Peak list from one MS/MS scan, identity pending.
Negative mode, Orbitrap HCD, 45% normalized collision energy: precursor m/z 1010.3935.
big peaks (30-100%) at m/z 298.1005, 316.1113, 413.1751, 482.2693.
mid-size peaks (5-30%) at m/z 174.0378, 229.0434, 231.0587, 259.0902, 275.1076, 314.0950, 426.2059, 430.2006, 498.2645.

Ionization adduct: [M-H]-
Which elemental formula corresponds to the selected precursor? C50H61ClN11O6S2-
Suggest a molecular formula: C50H62ClN11O6S2
Structure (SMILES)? C(CCCCCC(=O)NC(C(=O)N1CC(O)CC1C(=O)NCc1ccc(-c2scnc2C)cc1)C(C)(C)C)C(=O)N1CCN(c2cc(Nc3ncc(C(=O)Nc4c(C)cccc4Cl)s3)nc(C)n2)CC1
